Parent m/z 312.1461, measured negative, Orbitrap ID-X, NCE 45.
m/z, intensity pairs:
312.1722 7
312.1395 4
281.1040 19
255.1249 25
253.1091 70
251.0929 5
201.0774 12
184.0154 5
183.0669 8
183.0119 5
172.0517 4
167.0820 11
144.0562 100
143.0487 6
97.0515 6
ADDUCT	[M-H]-
NEUTRAL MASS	313.1539
FORMULA	C16H19N5O2
GROUPS	amide, benzene ring, piperidine
SMILES	CNC(=O)C1CCCCN1C(=O)c1cccc(-c2ncn[nH]2)c1
